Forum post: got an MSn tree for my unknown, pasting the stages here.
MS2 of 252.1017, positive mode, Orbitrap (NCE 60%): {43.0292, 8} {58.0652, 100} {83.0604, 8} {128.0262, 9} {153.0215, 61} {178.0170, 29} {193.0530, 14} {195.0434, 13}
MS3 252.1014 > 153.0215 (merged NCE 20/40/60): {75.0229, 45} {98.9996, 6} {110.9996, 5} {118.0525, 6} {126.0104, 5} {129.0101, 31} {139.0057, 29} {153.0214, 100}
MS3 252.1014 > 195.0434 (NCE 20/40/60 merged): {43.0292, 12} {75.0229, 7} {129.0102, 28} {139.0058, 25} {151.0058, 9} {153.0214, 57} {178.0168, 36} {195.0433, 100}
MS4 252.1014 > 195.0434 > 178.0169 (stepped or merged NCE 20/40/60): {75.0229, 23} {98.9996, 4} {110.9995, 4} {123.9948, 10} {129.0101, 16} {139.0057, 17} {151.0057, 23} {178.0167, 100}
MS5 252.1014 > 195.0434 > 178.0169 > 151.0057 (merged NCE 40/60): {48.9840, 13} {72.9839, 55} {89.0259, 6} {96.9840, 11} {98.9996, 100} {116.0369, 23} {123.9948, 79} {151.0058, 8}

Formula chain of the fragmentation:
C11H15ClN5+ -(C4H9N3)-> C7H6ClN2+
C11H15ClN5+ -(C3H7N)-> C8H8ClN4+ -(H3N)-> C8H5ClN3+ -(CHN)-> C7H4ClN2+
Give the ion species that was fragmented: [M+H]+
Formula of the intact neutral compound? C11H14ClN5
Is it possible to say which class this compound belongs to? Aminotriazines
Putative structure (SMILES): CC1(C)N=C(N)N=C(N)N1c1ccc(Cl)cc1
Which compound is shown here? Cycloguanil
